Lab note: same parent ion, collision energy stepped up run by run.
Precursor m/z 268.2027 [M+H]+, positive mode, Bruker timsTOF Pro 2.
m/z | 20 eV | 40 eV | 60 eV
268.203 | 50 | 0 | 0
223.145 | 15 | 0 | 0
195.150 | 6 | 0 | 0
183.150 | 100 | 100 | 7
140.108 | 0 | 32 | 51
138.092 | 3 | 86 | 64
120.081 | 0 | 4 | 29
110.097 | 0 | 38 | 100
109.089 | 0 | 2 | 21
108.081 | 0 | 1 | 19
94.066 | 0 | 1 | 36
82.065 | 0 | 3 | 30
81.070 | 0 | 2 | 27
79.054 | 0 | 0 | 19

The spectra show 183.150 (C10H19N2O+) as the strongest signal at low energy, with 110.097 (C7H12N+) taking its place at high energy.
fragments: 223.145 C12H19N2O2+, 183.150 C10H19N2O+, 140.108 C8H14NO+, 138.092 C8H12NO+, 120.081 C8H10N+, 110.097 C7H12N+, 109.089 C7H11N+, 108.081 C7H10N+
formula: C14H25N3O2
smiles: C=CCNC(=O)C(C)N1CCC(C(=O)NCC)CC1
